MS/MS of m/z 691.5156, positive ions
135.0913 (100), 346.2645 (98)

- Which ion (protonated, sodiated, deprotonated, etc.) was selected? [2M+H]+
- Exact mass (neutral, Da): 345.2529
- Determine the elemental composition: C19H31N5O
- Peak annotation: 135.0913 C8H11N2+
- Proposed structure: Cn1ncc(CN2CCN(C(=O)NC3CCCCC3)CC2)c1C1CC1
- Instrument: Bruker timsTOF Pro 2
- Collision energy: 20/40/60 eV combined
- CCS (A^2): 265.6
